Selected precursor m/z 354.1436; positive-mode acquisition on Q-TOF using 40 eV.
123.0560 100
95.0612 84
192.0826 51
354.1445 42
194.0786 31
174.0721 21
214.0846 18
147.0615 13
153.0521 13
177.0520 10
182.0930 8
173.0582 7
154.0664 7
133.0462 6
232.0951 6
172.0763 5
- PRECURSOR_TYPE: [M+H]+
- Possible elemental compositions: C13H20N7O3P (-0.6 ppm), C11H20F5N3O4 (-3.0 ppm), C17H18F3N3O2 (+3.4 ppm), C16H26ClF2NOS (-8.1 ppm), C17H24FN3S2 (-9.2 ppm); 66 CHNOPSFCl formulas within 10 ppm
- Write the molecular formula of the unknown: C17H18F3N3O2
- Which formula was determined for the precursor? C17H19F3N3O2+
- Predicted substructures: amide; alcohol; benzene ring; pyrrolidine; pyrazole; trifluoromethyl
- 2D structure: c1(C(F)(F)F)ccccc1C1CC(O)CN1C(=O)Cc1ccnn1C
